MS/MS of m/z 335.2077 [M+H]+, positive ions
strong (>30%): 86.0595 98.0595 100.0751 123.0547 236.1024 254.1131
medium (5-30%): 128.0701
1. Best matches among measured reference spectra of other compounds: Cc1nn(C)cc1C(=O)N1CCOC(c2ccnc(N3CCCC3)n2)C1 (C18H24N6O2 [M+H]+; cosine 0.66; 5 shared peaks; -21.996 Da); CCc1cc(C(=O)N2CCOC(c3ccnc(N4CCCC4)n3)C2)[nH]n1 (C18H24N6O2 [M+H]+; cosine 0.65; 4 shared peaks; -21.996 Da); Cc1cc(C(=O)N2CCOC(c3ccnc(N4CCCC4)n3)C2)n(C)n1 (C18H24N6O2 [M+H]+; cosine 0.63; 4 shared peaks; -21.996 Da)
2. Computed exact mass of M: 334.2005
3. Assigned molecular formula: C17H26N4O3
4. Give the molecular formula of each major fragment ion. 236.1024 C11H14N3O3+; 123.0547 C6H7N2O+; 100.0751 C5H10NO+
5. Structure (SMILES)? Cc1cc(C(=O)N2CCOCC2)nn1CC(=O)NC1CCCCC1
6. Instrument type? Orbitrap ID-X
7. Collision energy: NCE 60%
